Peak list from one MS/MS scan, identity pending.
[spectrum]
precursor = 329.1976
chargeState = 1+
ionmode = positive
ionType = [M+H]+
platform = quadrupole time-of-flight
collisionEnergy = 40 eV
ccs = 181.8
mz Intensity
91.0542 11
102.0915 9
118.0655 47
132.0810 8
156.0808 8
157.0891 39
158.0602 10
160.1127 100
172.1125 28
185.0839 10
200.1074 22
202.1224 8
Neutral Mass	328.1899
Precursor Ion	C18H25N4O2+
Fragments	185.0839 C10H9N4+, 102.0915 C5H12NO+, 91.0542 C7H7+
Formula	C18H24N4O2
Rdbe	9
Groups	amide, benzene ring, morpholine
Name	2-methyl-4-[1-(4-methylphenyl)-5-(propan-2-yl)-1H-1,2,3-triazole-4-carbonyl]morpholine
Smiles	Cc1ccc(-n2nnc(C(=O)N3CCOC(C)C3)c2C(C)C)cc1
